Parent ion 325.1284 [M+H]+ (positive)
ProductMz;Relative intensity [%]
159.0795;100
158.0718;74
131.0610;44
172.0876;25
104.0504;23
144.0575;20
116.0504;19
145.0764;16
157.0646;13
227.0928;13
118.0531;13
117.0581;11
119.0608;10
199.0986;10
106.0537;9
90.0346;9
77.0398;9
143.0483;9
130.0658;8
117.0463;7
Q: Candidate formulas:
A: C9H20N6O5S (-1.4 ppm), C15H15F3N4O (+4.1 ppm), C11H20F4O6 (+4.7 ppm), C15H21N2O4P (-8.5 ppm); 53 CHNOPSFCl formulas within 10 ppm
Q: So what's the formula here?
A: C15H15F3N4O
Q: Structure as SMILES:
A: Cn1cc(-c2cncc(C(=O)N(CC(F)(F)F)C3CC3)c2)cn1
Q: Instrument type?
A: Bruker timsTOF Pro 2
Q: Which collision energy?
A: 60 eV
Q: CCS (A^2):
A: 176.9
